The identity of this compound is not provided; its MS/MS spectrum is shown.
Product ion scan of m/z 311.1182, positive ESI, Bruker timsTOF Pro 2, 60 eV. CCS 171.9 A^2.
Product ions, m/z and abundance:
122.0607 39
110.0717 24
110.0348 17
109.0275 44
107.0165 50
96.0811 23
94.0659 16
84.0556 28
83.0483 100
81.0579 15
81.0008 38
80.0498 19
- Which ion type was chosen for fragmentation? [M+H]+
- Monoisotopic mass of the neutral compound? 310.1100
- Candidate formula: C13H18N4O3S
- Identified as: N-[1-(2-methanesulfonylethyl)-1H-pyrazol-3-yl]-3,5-dimethyl-1H-pyrrole-2-carboxamide
- Predicted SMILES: Cc1cc(C)c(C(=O)Nc2ccn(CCS(C)(=O)=O)n2)[nH]1
